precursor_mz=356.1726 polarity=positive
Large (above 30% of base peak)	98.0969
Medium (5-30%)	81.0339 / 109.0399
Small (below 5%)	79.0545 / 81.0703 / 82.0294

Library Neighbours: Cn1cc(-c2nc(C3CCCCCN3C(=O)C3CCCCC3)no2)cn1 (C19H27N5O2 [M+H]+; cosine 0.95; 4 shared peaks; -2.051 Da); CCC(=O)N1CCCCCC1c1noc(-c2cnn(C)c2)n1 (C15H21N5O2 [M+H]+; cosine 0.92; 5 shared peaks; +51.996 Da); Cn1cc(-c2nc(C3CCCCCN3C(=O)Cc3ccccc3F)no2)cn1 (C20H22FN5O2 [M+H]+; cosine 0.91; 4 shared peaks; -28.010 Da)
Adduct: [M+H]+
Formula: C18H21N5O3
Fragments: 109.0399 C5H5N2O+, 98.0969 C6H12N+, 81.0339 C5H5O+
Smiles: Cn1cc(-c2nc(C3CCCCCN3C(=O)Cc3ccoc3)no2)cn1
Instrument: Bruker timsTOF Pro 2
Collision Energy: 60 eV
Ccs: 181.3
